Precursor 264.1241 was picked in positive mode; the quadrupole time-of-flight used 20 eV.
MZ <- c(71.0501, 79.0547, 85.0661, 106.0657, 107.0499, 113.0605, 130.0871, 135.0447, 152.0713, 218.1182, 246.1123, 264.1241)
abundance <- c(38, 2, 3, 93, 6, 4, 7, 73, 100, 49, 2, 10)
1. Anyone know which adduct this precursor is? [M+H]+
2. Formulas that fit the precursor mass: C15H13N5 (-1.0 ppm), C14H17NO4 (+4.0 ppm), C12H14FN5O (-5.4 ppm), C9H17F4NO3 (+9.0 ppm), C7H14FN7O3 (+9.9 ppm); 16 CHNOPSFCl formulas within 10 ppm
3. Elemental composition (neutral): C14H17NO4
4. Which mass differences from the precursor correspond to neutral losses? CH2O2 (formic acid (or H2O + CO)) to 218.1182
5. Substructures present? carboxylic acid, amide, benzene ring
6. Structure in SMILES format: O1CCCC1CC(=O)NC(C(=O)O)c1ccccc1
